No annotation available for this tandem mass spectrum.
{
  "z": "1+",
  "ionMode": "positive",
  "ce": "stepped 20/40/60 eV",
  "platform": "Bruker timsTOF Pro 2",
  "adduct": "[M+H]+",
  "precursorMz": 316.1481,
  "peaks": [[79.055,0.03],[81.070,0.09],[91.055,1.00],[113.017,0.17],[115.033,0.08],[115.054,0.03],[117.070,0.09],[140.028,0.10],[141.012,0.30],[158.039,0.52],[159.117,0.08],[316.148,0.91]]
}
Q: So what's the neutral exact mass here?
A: 315.1405
Q: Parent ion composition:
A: C17H22N3OS+
Q: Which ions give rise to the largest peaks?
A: 158.039 C5H8N3OS+, 141.012 C5H5N2OS+, 91.055 C7H7+
Q: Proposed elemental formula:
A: C17H21N3OS
Q: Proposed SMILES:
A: Cc1nnc(CC(=O)NCC2(c3ccccc3)CCCC2)s1
